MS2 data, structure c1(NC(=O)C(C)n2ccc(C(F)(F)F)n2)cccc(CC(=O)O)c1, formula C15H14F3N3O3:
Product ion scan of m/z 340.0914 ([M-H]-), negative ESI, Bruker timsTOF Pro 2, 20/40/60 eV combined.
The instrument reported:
135.0174 (50), 143.0427 (6), 296.1027 (100), 340.0927 (7)
Collision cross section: 179.0
